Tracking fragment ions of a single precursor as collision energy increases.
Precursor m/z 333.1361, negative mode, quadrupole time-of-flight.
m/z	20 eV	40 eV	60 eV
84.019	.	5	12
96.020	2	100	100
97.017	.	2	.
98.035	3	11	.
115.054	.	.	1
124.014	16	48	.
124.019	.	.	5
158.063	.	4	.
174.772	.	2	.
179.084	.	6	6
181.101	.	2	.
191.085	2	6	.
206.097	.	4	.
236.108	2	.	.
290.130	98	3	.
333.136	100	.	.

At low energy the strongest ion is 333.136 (C19H17N4O2-), but at high energy 96.020 (C3H2N3O-) outgrows it.
{"adduct": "[M-H]-", "fragments": "124.014 C4H2N3O2-, 98.035 C3H4N3O-, 96.020 C3H2N3O-, 84.019 C2H2N3O-", "formula": "C19H18N4O2", "smiles": "O=C(Cn1cn[nH]c1=O)N1Cc2ccccc2C(c2ccccc2)C1"}
